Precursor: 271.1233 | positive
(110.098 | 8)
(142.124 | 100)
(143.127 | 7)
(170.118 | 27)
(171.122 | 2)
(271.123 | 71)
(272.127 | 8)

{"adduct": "[M+H]+", "neutral_mass": "270.1150", "formula": "C11H18N4O2S", "fragments": "170.118 C9H16NO2+, 142.124 C8H16NO+, 110.098 C7H12N+", "groups": "amide; methoxy; tertiary amine; piperidine", "smiles": "COCC1CCCN(CC(=O)Nc2nncs2)C1", "instrument": "Bruker timsTOF Pro 2", "collision_energy": "stepped 20/40/60 eV"}
